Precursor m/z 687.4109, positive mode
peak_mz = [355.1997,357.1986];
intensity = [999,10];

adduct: [2M+Na]+
formula: C19H28N2O3
precursor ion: C38H56N4NaO6+
instrument: Bruker timsTOF Pro 2
collision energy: 20 eV
ccs: 269.8
